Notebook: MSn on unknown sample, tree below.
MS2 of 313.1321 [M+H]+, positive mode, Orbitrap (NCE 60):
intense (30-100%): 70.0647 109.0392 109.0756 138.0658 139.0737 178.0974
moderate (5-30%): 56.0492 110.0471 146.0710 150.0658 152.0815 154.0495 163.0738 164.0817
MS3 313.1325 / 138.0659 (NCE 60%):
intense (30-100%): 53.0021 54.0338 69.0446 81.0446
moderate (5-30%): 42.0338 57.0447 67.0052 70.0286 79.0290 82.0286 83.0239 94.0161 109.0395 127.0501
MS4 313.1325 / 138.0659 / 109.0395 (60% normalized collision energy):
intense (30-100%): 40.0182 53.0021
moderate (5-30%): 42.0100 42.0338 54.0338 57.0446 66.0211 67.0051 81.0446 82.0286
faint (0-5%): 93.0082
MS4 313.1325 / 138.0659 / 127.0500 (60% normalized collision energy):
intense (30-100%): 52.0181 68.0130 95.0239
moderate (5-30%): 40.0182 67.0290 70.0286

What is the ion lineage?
C13H21N4O3S+, minus C7H13NO2S gives C6H8N3O+, minus CH3N gives C5H5N2O+
Assigned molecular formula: C13H20N4O3S. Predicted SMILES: COc1ccnc(N2CCC(N(C)S(=O)(=O)C3CC3)C2)n1.
